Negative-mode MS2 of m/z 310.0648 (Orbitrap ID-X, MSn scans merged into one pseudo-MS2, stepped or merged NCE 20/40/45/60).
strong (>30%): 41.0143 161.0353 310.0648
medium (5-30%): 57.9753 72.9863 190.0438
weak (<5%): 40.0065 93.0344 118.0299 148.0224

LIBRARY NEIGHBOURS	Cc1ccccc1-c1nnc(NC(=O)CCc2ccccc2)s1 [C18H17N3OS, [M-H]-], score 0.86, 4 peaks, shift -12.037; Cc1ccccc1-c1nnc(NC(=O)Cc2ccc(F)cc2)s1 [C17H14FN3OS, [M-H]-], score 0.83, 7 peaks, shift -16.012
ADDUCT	[M-H]-
CANDIDATE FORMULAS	C7H17Cl2F2N5O2 (-2.1 ppm), C16H13N3O2S (-2.5 ppm), C8H15ClFN7OS (-3.4 ppm); 31 CHNOPSFCl formulas within 5 ppm
FORMULA	C16H13N3O2S
PRECURSOR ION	C16H12N3O2S-
SMILES	O=C(Nc1nnc(Cc2ccccc2)s1)c1ccccc1O
